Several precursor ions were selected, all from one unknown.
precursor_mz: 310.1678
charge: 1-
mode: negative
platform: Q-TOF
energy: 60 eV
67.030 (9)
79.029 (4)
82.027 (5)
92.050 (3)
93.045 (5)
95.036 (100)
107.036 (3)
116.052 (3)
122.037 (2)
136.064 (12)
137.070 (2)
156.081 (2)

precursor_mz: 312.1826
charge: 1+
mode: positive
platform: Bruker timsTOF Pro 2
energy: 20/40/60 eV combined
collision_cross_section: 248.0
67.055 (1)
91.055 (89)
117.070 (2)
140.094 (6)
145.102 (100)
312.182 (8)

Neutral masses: 311.1751 from 310.1678 as [M-H]-; 311.1753 from 312.1826 as [M+H]+.
Formula: C17H21N5O
Fragments: from the [M-H]- precursor, 136.064 C5H6N5-, 116.052 C8H6N-, 95.036 C3H3N4-, 92.050 C6H6N-
Smiles: O=C(N1CCC(c2nn[nH]n2)C1)C1(c2ccccc2)CCCC1
